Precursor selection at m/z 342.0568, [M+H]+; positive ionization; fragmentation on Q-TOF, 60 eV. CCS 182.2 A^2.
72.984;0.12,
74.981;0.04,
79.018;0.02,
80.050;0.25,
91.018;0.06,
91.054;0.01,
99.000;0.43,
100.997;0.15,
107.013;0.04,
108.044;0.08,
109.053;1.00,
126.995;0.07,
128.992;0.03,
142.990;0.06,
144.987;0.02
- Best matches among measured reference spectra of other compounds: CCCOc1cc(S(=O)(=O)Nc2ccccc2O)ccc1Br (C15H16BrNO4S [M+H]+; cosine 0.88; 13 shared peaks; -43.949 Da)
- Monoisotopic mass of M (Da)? 341.0489
- What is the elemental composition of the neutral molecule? C15H16ClNO4S
- What's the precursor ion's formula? C15H17ClNO4S+
- Main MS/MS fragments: 109.053 C6H7NO+; 99.000 C5H4Cl+; 80.050 C5H6N+
- Report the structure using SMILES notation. C(C)COc1cc(S(=O)(=O)Nc2ccccc2O)ccc1Cl
